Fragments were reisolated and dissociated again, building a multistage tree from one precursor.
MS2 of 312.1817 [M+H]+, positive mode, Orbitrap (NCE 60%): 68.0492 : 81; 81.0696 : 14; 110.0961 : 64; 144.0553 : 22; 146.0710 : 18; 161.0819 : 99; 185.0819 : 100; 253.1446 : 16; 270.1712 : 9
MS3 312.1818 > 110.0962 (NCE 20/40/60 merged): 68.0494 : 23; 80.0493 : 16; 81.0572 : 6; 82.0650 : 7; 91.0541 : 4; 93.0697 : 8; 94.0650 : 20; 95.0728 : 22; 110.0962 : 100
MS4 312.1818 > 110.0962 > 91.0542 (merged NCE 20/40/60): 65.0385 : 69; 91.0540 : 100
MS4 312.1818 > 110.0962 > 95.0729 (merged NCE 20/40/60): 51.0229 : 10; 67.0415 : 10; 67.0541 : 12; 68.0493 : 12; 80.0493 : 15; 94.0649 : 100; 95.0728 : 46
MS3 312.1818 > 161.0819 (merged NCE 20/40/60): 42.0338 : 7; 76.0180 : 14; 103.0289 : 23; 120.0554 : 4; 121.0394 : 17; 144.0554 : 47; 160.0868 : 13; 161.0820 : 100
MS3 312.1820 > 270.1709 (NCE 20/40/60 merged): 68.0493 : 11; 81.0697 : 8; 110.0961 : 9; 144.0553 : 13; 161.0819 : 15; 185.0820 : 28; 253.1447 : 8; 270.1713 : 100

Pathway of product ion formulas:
C17H22N5O+ -(C10H10N4O)-> C7H12N+ -(H5N)-> C7H7+
C17H22N5O+ -(C10H10N4O)-> C7H12N+ -(CH3)-> C6H9N+
C17H22N5O+ -(C9H13NO)-> C8H9N4+
C17H22N5O+ -(C2H2O)-> C15H20N5+
1. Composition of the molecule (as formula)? C17H21N5O
2. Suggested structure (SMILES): CC(=O)N1CC2CC(C)N(c3nc(C)nc4cnccc34)C2C1
